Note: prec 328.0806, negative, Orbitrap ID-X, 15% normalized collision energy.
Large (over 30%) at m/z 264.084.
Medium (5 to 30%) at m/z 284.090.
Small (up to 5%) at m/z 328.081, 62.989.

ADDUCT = [M-H]-
FORMULA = C15H14F3NO4
SMILES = O=C(C1COc2ccccc21)N1CCC(C(=O)O)(C(F)(F)F)C1
NAME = 1-(2,3-dihydro-1-benzofuran-3-carbonyl)-3-(trifluoromethyl)pyrrolidine-3-carboxylic acid
